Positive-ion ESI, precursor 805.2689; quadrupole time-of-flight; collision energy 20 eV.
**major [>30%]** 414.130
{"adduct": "[2M+Na]+", "formula": "C21H20F3NO3"}
